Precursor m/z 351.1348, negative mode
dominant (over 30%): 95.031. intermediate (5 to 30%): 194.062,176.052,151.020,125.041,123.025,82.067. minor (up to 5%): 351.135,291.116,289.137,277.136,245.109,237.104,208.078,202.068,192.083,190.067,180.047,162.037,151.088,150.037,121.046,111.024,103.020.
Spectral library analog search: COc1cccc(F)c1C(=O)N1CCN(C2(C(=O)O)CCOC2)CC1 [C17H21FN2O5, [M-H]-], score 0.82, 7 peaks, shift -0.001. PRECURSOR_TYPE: [M-H]-. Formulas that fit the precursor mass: C17H21FN2O5 (-3.9 ppm), C15H23ClF6 (+8.0 ppm), C15H26FO6P (-8.6 ppm), C14H26FN2O3PS (+9.9 ppm); 76 CHNOPSFCl formulas within 10 ppm. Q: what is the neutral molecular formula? C17H21FN2O5. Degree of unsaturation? 8. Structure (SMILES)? COc1ccc(F)cc1C(=O)N1CCN(C2(C(=O)O)CCOC2)CC1. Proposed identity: 3-[4-(5-fluoro-2-methoxybenzoyl)piperazin-1-yl]oxolane-3-carboxylic acid. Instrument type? Bruker timsTOF Pro 2. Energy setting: 40 eV. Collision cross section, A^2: 181.0.
